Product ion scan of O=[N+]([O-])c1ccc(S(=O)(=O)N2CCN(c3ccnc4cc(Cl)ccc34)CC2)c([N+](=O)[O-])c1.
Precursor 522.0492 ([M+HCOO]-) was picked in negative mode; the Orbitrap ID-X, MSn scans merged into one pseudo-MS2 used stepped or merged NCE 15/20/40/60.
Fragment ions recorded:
45.9932 = 6 <NO2-> / 51.0238 = 4 <C4H3-> / 64.9699 = 9 <HO2S-> / 95.0137 = 6 / 109.0168 = 19 / 123.0086 = 15 / 137.0117 = 10 / 153.0063 = 7 / 162.0114 = 3 <C9H5ClN-> / 183.0044 = 100 / 246.0792 = 2 / 310.0413 = 22 / 447.0534 = 7
